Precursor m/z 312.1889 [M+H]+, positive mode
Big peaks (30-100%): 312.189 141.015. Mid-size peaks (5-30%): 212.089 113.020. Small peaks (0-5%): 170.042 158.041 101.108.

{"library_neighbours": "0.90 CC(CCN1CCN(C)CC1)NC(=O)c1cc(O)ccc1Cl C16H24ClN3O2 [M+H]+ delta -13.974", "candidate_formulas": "C16H23F2N3O (+2.3 ppm), C10H25N5O6 (+3.7 ppm), C13H30ClN3OS (+5.8 ppm); 18 CHNOPSFCl formulas within 10 ppm", "formula": "C16H23F2N3O", "fragments": "212.089 C11H12F2NO+; 141.015 C7H3F2O+; 113.020 C6H3F2+", "smiles": "CC(CNC(=O)c1ccc(F)c(F)c1)CN1CCN(C)CC1", "instrument": "Bruker timsTOF Pro 2", "collision_energy": "stepped 20/40/60 eV", "ccs": "172.5"}
